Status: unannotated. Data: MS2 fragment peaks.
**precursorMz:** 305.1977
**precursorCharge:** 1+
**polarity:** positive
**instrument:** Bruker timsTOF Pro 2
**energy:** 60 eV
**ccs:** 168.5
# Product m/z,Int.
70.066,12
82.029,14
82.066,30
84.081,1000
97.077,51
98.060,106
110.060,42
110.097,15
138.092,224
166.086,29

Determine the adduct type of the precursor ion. [M+H]+. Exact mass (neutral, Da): 304.1899. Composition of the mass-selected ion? C16H25N4O2+. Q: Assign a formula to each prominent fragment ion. 138.092 C8H12NO+; 110.060 C6H8NO+; 98.060 C5H8NO+; 97.077 C5H9N2+; 84.081 C5H10N+. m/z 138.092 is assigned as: C8H12NO+. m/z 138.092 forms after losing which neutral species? C8H13N3O. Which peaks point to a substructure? 84.081 = tetrahydropyridinium (piperidine type). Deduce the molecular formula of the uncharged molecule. C16H24N4O2. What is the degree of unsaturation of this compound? 7. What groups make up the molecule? amide; lactam; piperidine; pyrazole. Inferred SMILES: Cc1cc(C)n(C2CCCN(C(=O)C3CC(=O)N(C)C3)C2)n1.
